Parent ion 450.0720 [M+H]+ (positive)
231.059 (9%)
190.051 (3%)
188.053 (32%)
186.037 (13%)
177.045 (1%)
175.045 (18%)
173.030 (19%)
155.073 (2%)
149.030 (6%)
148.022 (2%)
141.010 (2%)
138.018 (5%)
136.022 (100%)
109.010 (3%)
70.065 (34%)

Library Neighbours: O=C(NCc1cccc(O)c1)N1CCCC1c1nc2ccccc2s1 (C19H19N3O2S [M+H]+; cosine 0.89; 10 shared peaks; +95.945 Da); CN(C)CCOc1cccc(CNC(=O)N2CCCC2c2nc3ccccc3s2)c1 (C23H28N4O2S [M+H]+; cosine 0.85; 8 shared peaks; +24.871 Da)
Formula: C20H20ClN3O3S2
Precursor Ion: C20H21ClN3O3S2+
Diagnostic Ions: 70.065 = pyrrolinium (proline/pyrrolidine immonium)
Groups: sulfone, urea, benzene ring, pyrrolidine, thiazole, aryl chloride
Name: 2-(1,3-benzothiazol-2-yl)-N-[(3-chloro-4-methanesulfonylphenyl)methyl]pyrrolidine-1-carboxamide
Smiles: CS(=O)(=O)c1ccc(CNC(=O)N2CCCC2c2nc3ccccc3s2)cc1Cl
Instrument: Bruker timsTOF Pro 2
Collision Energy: 60 eV
Ccs: 191.9
